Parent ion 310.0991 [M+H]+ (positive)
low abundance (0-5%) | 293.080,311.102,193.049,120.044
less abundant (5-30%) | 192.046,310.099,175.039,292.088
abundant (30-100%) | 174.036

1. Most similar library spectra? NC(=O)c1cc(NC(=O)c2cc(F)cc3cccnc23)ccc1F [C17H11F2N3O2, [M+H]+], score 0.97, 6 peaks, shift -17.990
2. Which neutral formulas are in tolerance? C10H12FN9S (-0.7 ppm), C12H15F4N3S (-1.5 ppm), C17H12FN3O2 (+1.5 ppm), C12H21ClNO4P (+7.0 ppm), C10H17F2N5S2 (+8.0 ppm); 47 CHNOPSFCl formulas within 10 ppm
3. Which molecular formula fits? C17H12FN3O2
4. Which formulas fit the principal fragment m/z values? 292.088 C17H11FN3O+; 174.036 C10H5FNO+
5. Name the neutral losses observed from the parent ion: H2O (water) to 292.088
6. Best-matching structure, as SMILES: NC(=O)c1cccc(NC(=O)c2cc(F)cc3cccnc23)c1
7. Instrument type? Bruker timsTOF Pro 2
8. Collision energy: 20 eV
9. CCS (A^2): 173.1
